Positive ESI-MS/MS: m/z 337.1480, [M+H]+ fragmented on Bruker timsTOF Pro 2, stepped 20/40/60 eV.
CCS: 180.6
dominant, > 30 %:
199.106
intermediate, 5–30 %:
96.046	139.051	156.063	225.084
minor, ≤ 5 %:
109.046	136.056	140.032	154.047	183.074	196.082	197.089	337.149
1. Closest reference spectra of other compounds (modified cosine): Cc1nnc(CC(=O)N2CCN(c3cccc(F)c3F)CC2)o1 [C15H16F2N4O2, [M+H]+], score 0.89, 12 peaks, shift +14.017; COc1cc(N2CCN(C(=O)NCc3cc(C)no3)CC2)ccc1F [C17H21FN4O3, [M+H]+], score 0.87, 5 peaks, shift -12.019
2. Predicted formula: C16H18F2N4O2
3. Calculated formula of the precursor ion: C16H19F2N4O2+
4. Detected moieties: aniline nitrogen, urea, benzene ring, piperazine, aryl fluoride
5. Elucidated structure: c1(CNC(=O)N2CCN(c3cc(F)ccc3F)CC2)ncoc1C
6. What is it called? 4-(2,5-difluorophenyl)-N-[(5-methyl-1,3-oxazol-4-yl)methyl]piperazine-1-carboxamide
